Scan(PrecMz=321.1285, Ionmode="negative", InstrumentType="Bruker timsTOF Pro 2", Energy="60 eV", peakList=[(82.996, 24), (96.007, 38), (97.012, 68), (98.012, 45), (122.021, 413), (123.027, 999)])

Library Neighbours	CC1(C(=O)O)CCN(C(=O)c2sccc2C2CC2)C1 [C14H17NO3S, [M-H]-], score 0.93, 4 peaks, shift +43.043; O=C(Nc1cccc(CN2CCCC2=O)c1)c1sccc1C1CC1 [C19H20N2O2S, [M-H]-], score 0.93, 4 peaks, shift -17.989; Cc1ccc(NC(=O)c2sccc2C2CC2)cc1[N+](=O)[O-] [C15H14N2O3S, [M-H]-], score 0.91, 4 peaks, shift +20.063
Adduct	[M-H]-
Neutral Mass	322.1351
Formula	C16H22N2O3S
Smiles	C(CC(N)=O)(NC(=O)c1sccc1C1CC1)C1CCOCC1
